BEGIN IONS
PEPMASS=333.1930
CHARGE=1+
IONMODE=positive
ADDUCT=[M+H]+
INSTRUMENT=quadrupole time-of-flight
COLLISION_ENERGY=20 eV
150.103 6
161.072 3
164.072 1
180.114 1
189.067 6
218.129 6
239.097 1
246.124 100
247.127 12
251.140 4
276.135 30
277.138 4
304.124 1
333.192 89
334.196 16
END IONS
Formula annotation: C17H24N4O3. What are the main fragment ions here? 276.135 C14H18N3O3+, 251.140 C13H19N2O3+, 246.124 C13H16N3O2+, 218.129 C12H16N3O+, 189.067 C10H9N2O2+, 161.072 C9H9N2O+, 150.103 C8H12N3+. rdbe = 8. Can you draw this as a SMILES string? Cn1ccnc1C1C(C(=O)N2CCCCO2)CCC(=O)N1C1CC1.
